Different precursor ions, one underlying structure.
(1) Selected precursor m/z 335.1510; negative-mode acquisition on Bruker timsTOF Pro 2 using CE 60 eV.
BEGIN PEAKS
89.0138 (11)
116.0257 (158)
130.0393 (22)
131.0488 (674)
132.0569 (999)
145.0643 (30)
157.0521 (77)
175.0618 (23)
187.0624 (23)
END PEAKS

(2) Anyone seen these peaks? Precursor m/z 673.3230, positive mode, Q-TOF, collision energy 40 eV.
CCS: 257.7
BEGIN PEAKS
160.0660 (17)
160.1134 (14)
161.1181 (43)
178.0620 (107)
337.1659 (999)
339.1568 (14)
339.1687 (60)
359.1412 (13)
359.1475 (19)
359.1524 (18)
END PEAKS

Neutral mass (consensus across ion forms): 336.1583 from 335.1510 as [M-H]-; 336.1579 from 673.3230 as [2M+H]+
FORMULA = C19H20N4O2
FRAGMENTS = from the [M-H]- precursor, 157.0521 C8H5N4-, 132.0569 C7H6N3-, 131.0488 C9H7O-, 116.0257 C6H2N3-
SMILES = Cc1nc2c(C(=O)N3CCC(CO)(c4ccccc4)C3)ccnc2[nH]1
